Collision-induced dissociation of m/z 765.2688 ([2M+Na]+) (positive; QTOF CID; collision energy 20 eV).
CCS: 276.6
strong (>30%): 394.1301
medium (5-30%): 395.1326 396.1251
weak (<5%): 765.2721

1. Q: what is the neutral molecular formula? C20H22ClN3O2
